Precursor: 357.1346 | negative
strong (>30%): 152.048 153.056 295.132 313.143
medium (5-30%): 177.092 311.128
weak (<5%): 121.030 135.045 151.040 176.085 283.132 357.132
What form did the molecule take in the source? [M-H]-. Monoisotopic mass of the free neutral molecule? 358.1416. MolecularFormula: C20H22O6. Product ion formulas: 311.128 C19H19O4-, 177.092 C11H13O2-, 153.056 C8H9O3-, 152.048 C8H8O3-, 151.040 C8H7O3-. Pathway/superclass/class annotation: Polyketides; Diphenyl ethers (DPEs); Fungal DPEs. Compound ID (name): 2-Hydroxy-6-[2-hydroxy-6-(hydroxymethyl)-4-methyl-phenoxy]-3-(3-methylbut-2-enyl)benzoic acid. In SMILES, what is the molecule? CC(C)=CCc1ccc(Oc2c(O)cc(C)cc2CO)c(C(=O)O)c1O. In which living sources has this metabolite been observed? Trichoderma harzianum, Talaromyces pinophilus. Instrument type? Orbitrap ID-X. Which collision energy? NCE 30.
